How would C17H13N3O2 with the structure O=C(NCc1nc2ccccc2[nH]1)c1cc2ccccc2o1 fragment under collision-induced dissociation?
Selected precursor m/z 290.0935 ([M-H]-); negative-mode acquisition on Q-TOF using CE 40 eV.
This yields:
dominant: 117.0350 / 117.0467 | intermediate: 144.0567 / 172.0516
